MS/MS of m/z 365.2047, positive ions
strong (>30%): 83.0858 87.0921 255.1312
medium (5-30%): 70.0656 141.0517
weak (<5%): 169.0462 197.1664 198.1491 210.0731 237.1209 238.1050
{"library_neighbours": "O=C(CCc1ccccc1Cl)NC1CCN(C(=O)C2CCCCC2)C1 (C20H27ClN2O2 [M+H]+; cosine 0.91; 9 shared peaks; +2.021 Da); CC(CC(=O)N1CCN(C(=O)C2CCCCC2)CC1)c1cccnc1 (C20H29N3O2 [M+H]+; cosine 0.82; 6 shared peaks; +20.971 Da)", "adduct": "[M+H]+", "candidate_formulas": "C22H30ClFO (+1.4 ppm), C20H26F2N2O2 (+3.3 ppm), C13H23F3N8O (+7.5 ppm); 44 CHNOPSFCl formulas within 10 ppm", "formula": "C20H26F2N2O2", "fragments": "255.1312 C13H17F2N2O+, 87.0921 C4H11N2+, 83.0858 C6H11+", "diagnostic_ions": "70.0656 = pyrrolinium (proline/pyrrolidine immonium)", "groups": "amide, benzene ring, pyrrolidine, aryl fluoride", "smiles": "O=C(CCc1cccc(F)c1F)NC1CCN(C(=O)C2CCCCC2)C1", "instrument": "Bruker timsTOF Pro 2", "collision_energy": "40 eV", "ccs": "181.2"}
